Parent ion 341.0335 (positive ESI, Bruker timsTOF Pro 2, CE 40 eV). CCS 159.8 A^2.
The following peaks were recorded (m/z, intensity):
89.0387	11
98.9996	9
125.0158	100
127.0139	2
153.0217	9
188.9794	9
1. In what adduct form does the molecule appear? [M+H]+
2. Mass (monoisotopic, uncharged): 340.0260
3. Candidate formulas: C12H12ClF3N2O2S (+0.6 ppm), C18H4F4N2O (+0.7 ppm), C17H9ClF4O (-4.7 ppm), C17H10Cl2N4 (-6.0 ppm); 132 CHNOPSFCl formulas within 10 ppm
4. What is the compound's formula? C12H12ClF3N2O2S
5. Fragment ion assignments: 89.0387 C7H5+
6. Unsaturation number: 6
7. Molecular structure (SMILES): C(C#N)CN(CC(F)(F)F)S(=O)(=O)c1cc(C)ccc1Cl
